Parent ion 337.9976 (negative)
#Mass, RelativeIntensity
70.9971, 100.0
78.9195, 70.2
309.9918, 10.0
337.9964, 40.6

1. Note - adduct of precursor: [M-H]-
2. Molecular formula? C13H14BrN3OS
3. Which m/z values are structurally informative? 78.9195 = bromide
4. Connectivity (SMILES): Cc1nnsc1C(=O)NC(C)(C)c1ccccc1Br
5. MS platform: Bruker timsTOF Pro 2
6. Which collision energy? 20 eV
7. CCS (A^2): 166.1
